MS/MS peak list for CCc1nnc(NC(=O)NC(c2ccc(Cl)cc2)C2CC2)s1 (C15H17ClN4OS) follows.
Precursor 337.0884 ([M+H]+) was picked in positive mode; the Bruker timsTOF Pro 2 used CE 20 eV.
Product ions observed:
strong (>30%): 130.044 337.090
medium (5-30%): 156.023 165.047
weak (<5%): 294.084
